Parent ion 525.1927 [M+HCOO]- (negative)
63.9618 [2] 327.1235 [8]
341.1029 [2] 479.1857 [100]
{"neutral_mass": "480.1944", "candidate_formulas": "C24H28N6O3S (+0.3 ppm), C21H34F6OS2 (-2.1 ppm), C20H27F2N8O2P (-3.7 ppm); 148 CHNOPSFCl formulas within 5 ppm", "formula": "C24H28N6O3S", "precursor_ion": "C25H29N6O5S-", "neutral_losses": "CH2O2 (formic acid from the adduct) to 479.1857", "rdbe": "14", "smiles": "Cc1cc2cc(Oc3ccnc(Nc4cccc(CS(=O)(=O)NCCN(C)C)c4)n3)ccc2[nH]1", "name": "Sulfatinib", "instrument": "Orbitrap ID-X", "collision_energy": "15% (normalized)"}
